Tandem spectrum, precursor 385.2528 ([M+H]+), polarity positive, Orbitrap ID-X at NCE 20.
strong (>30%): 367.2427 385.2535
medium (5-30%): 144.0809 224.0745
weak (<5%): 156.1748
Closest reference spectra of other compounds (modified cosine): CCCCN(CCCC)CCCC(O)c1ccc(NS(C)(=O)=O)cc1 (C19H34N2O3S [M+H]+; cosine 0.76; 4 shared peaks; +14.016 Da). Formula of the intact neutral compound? C20H36N2O3S. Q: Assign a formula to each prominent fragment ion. 367.2427 C20H35N2O2S+; 224.0745 C11H14NO2S+; 144.0809 C10H10N+. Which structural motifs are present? alcohol, tertiary amine, aniline nitrogen, sulfonamide, benzene ring. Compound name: Ibutilide. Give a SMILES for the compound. CCCCCCCN(CC)CCCC(O)c1ccc(NS(C)(=O)=O)cc1.
